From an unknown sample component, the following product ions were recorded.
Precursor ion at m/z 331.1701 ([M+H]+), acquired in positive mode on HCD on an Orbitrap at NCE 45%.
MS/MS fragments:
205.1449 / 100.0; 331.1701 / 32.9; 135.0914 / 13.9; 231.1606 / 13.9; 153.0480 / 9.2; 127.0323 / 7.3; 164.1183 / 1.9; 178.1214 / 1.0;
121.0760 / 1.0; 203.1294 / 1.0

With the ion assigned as [M+H]+, the free molecule has mass 331.1701 - 1.0073 = 330.1628.
Got 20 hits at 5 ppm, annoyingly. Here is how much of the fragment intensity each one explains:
C16H22N6S +0.5 ppm, 100%
C14H24FN4O2P +2.2 ppm, 100%
C13H23FN6OS -3.0 ppm, 100%
Tied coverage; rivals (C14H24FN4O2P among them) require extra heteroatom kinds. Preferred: C16H22N6S, +0.5 ppm, RDBE 9.
Subformula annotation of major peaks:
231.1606 C13H19N4+, loss of C3H4N2S
205.1449 C11H17N4+, loss of C5H6N2S
153.0480 C7H9N2S+, loss of C9H14N4
127.0323 C5H7N2S+, loss of C11H16N4
Final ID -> Cc1nc(N2CCCC2)cc(N2CCN(c3nccs3)CC2)n1 | C16H22N6S
